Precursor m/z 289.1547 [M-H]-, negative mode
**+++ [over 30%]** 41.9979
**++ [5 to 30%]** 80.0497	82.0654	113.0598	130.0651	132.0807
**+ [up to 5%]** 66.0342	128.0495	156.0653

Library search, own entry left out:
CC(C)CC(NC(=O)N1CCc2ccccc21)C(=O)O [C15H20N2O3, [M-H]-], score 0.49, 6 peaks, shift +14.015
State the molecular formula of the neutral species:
C16H22N2O3
For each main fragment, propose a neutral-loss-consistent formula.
132.0807 C9H10N-; 130.0651 C9H8N-; 128.0495 C9H6N-; 113.0598 C6H9O2-; 82.0654 C5H8N-; 41.9979 CNO-
If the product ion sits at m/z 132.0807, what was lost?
C7H11NO3
Any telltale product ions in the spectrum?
41.9979 = cyanate
Detected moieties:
carboxylic acid, urea, benzene ring
Q: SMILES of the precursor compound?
CCC(C)C(NC(=O)N1CCCc2ccccc21)C(=O)O
Instrument:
Orbitrap ID-X
Which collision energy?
60% (normalized)
